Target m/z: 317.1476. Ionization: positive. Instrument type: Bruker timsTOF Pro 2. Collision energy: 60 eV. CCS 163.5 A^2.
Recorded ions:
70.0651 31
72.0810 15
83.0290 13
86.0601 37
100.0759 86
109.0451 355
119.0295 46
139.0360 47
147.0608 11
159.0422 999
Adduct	[M+H]+
Formula	C15H19F3N2O2
Smiles	NC(=O)C1CN(CCCc2ccc(C(F)(F)F)cc2)CCO1
